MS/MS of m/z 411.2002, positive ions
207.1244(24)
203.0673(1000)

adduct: [M+H]+
candidate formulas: C23H24F2N4O (+2.7 ppm), C19H30ClF3N2O2 (-4.6 ppm), C13H28FN8O4P (-6.3 ppm), C13H28ClFN10S (+9.2 ppm), C23H22N8 (-9.3 ppm); 109 CHNOPSFCl formulas within 10 ppm
formula: C23H24F2N4O
precursor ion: C23H25F2N4O+
fragments: 203.0673 C13H9F2+
rdbe: 13
smiles: Cc1cc(C(=O)N2CCN(C(c3ccc(F)cc3)c3ccc(F)cc3)CC2)nn1C
instrument: Bruker timsTOF Pro 2
collision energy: 20 eV
ccs: 205.4
